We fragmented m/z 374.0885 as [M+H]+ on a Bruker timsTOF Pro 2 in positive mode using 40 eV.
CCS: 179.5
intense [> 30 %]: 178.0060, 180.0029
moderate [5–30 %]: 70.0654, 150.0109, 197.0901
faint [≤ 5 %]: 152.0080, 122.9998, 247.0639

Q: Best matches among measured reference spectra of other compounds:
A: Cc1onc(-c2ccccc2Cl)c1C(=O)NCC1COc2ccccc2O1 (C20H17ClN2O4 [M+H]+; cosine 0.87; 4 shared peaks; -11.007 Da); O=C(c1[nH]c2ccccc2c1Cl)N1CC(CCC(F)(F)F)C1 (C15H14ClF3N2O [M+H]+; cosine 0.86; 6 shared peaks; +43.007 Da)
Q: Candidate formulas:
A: C16H15ClF3N3O2 (+2.0 ppm), C13H19Cl2F6N (+3.6 ppm), C15H19NO8S (-5.1 ppm); 137 CHNOPSFCl formulas within 10 ppm
Q: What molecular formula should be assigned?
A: C16H15ClF3N3O2
Q: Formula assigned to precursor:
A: C16H16ClF3N3O2+
Q: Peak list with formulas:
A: 178.0060 C9H5ClNO+; 70.0654 C4H8N+
Q: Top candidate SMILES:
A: [nH]1c(C(=O)N2CCCC2C(=O)NCC(F)(F)F)c(Cl)c2ccccc12
